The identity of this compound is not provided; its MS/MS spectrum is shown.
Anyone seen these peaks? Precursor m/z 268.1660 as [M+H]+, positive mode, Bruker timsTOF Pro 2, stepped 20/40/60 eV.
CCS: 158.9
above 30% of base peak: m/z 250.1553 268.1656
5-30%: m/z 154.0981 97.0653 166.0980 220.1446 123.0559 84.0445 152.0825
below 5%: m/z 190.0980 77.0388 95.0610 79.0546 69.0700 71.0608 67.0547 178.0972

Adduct [M+H]+ -> M = 268.1660 - 1.0073 = 267.1587 Da
Neutral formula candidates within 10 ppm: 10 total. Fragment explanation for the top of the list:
C13H21N3O3 +1.6 ppm, 98%
C10H22FN3O4 -2.7 ppm, 52%
C8H22ClN7O +4.8 ppm, 58%
C7H22N7O2P +5.5 ppm, 74%
C11H18FN7 -7.7 ppm, 9%
Highest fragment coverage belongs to C13H21N3O3, which deviates by +1.6 ppm and has RDBE 5.
Reading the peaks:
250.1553 C13H20N3O2+, loss of water (H2O)
220.1446 C12H18N3O+, loss of CH4O2
166.0980 C8H12N3O+, loss of C5H10O2
154.0981 C7H12N3O+, loss of C6H10O2
123.0559 C6H7N2O+, loss of C7H15NO2
97.0653 C6H9O+, loss of C7H13N3O2
84.0445 C4H6NO+, loss of C9H16N2O2
Possible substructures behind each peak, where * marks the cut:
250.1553 *C1(CN(C)c2nc(C)cc(OC)n2)CCOCC1
220.1446 *c1cc(C)nc(N(C)CC2(*)CCOCC2)n1
166.0980 *CN(C)c1nc(C)cc(OC)n1
154.0981 *N(C)c1nc(C)cc(OC)n1
Solution: 4-{[(4-methoxy-6-methylpyrimidin-2-yl)(methyl)amino]methyl}oxan-4-ol (C13H21N3O3), SMILES COc1cc(C)nc(N(C)CC2(O)CCOCC2)n1.
